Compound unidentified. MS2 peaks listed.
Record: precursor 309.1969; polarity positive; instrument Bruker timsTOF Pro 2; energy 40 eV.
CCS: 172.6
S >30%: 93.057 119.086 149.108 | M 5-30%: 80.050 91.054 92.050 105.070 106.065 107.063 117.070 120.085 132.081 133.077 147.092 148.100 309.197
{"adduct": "[M+H]+", "precursor_ion": "C20H25N2O+", "formula": "C20H24N2O", "smiles": "Cc1ccccc1C(C)CC(=O)N(Cc1ccncc1)C1CC1"}
